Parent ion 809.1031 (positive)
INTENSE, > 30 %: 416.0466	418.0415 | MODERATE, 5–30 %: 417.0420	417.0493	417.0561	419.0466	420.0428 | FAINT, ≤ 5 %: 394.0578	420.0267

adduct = [2M+Na]+
formula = C17H14Cl2FN5O
instrument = Bruker timsTOF Pro 2
collision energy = stepped 20/40/60 eV
